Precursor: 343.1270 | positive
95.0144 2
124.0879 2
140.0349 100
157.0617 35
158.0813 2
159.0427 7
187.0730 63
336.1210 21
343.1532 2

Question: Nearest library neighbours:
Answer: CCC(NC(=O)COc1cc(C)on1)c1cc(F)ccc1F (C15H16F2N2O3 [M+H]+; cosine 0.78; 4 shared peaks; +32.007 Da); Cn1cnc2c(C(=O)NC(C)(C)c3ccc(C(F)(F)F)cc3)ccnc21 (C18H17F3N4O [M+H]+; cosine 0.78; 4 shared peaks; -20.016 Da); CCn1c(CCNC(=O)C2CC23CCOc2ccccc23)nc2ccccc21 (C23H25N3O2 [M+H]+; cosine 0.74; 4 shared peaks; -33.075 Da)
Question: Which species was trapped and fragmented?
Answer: [M+H]+
Question: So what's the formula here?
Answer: C16H17F3N2O3
Question: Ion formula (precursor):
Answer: C16H18F3N2O3+
Question: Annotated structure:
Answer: CC(C)(NC(=O)CC1CC(=O)NC1=O)c1cccc(C(F)(F)F)c1
Question: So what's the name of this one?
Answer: 2-(2,5-dioxopyrrolidin-3-yl)-N-{2-[3-(trifluoromethyl)phenyl]propan-2-yl}acetamide
Question: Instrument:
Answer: Bruker timsTOF Pro 2
Question: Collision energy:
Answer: 20 eV
Question: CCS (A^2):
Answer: 243.6
